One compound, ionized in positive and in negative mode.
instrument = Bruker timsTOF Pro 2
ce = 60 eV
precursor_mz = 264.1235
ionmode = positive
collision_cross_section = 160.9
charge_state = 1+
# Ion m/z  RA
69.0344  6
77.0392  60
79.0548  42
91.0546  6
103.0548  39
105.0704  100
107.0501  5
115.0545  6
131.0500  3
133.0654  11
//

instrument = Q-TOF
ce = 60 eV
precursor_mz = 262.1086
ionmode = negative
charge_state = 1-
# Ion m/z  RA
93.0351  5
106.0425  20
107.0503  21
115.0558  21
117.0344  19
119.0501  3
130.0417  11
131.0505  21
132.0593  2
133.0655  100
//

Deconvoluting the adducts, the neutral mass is 263.1162 from 264.1235 as [M+H]+; 263.1159 from 262.1086 as [M-H]-.
Question: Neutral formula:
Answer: C14H17NO4
Question: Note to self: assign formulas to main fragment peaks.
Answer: from the [M-H]- precursor, 133.0655 C9H9O-, 131.0505 C9H7O-, 115.0558 C9H7-, 107.0503 C7H7O-, 106.0425 C7H6O-
Question: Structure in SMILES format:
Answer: O=C(NC1COCC1O)C1CCc2ccccc2O1
